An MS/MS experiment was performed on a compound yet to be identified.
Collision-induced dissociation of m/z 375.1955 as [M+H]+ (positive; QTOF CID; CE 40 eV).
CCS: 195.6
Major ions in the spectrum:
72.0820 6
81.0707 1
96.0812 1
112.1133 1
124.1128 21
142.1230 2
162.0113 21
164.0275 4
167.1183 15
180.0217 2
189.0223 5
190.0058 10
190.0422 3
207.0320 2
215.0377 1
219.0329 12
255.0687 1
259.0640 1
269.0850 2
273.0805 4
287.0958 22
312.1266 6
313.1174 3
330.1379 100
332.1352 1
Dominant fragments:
330.1379 C18H21ClN3O+; 287.0958 C16H16ClN2O+; 124.1128 C8H14N+
Suggest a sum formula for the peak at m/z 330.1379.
C18H21ClN3O+
Which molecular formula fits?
C20H27ClN4O
What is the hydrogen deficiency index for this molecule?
9
What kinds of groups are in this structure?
amide, tertiary amine, benzene ring, pyridine, piperidine, aryl chloride
Annotation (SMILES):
CN(C)CCN1CCC(CNC(=O)c2ccc3ccc(Cl)cc3n2)CC1
